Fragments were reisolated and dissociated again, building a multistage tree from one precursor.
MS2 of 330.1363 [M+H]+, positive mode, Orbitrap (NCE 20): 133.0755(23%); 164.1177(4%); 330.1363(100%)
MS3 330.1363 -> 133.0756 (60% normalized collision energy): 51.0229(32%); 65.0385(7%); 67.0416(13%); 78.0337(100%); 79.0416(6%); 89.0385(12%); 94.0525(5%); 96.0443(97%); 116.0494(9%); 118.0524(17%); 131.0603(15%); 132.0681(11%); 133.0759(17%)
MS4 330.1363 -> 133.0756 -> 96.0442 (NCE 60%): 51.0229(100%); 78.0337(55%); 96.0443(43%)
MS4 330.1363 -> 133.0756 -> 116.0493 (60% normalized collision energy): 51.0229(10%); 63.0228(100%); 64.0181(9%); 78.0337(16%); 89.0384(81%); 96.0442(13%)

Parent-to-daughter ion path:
C18H21ClN3O+ -(C10H12ClNO)-> C8H9N2+ -(H3N)-> C8H6N+
1. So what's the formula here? C18H20ClN3O
2. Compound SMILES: CN(C(=O)CCc1cccc(Cl)c1)C1CN(c2ccccn2)C1
